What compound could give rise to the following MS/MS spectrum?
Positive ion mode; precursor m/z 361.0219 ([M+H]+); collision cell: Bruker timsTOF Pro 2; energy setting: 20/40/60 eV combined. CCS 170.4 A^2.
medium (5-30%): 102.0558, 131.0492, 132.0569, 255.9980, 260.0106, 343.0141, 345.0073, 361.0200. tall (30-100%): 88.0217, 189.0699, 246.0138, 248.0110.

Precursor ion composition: C13H18BrN2O3S+
For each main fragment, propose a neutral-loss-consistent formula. 246.0138 C9H13BrNO2+, 189.0699 C7H13N2O2S+, 132.0569 C9H8O+, 131.0492 C9H7O+, 88.0217 C3H6NS+
Interpret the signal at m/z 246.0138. C9H13BrNO2+
Identify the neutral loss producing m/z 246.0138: C4H5NOS
Elemental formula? C13H17BrN2O3S
Key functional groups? amide, alcohol, secondary amine, thioether, benzene ring, aryl bromide
SMILES: O=C(NCC(O)COc1ccccc1Br)C1CSCN1
